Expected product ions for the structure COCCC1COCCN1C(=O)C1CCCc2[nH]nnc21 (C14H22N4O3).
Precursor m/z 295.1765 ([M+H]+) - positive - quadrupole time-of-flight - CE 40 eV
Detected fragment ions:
- weak (≤ 5 %): 112.039 [C5H6NO2+], 179.119
- medium (5–30 %): 67.055 [C5H7+], 81.034 [C5H5O+], 96.081 [C6H10N+], 114.092 [C6H12NO+], 120.081 [C8H10N+], 146.118 [C7H16NO2+], 150.067 [C7H8N3O+], 177.104, 235.119 [C11H15N4O2+], 263.150 [C13H19N4O2+]
- strong (> 30 %): 86.060 [C4H8NO+], 94.066 [C6H8N+], 114.055 [C5H8NO2+]
CCS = 166.2
